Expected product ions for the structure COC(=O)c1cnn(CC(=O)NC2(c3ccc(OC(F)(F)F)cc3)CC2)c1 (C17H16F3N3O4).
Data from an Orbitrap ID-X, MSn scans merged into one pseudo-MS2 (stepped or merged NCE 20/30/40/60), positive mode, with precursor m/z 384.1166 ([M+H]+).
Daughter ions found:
218.0788:999[C10H11F3NO+] 201.0522:876[C10H8F3O+] 175.0365:432[C8H6F3O+] 139.0501:482[C6H7N2O2+] 135.0603:85 133.0647:165[C9H9O+] 133.0447:126 115.0541:643[C9H7+] 109.0447:211 107.0239:132[C5H3N2O+] 89.0385:88 83.0291:163 80.0130:412[C4H2NO+] 68.9946:179[CF3+] 56.0494:180[C3H6N+] 52.0182:198[C3H2N+]
